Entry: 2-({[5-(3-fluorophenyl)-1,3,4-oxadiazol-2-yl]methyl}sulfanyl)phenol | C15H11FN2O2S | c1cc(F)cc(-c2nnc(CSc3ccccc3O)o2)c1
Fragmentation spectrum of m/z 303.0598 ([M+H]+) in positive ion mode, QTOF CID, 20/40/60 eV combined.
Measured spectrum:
dominant (above 30% of base peak): m/z 95.030 [C6H4F+] 121.045 123.025 136.044 178.054 [C9H7FN2O+] 209.019 [C9H6FN2OS+] 303.060 [C15H12FN2O2S+]
intermediate (5-30%): m/z 75.024 101.039 109.033 177.047 [C9H6FN2O+] 181.024 [C8H6FN2S+]
